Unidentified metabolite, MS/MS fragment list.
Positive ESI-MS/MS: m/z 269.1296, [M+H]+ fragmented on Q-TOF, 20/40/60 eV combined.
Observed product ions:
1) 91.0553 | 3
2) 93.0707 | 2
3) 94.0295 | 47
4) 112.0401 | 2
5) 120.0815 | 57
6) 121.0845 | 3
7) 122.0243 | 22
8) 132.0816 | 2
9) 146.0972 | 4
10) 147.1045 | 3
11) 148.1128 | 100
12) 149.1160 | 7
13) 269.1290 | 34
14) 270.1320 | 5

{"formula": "C16H16N2O2", "name": "2-(7-methyl-1,2,3,4-tetrahydroquinoline-1-carbonyl)pyridin-3-ol", "smiles": "Cc1ccc2c(c1)N(C(=O)c1ncccc1O)CCC2"}
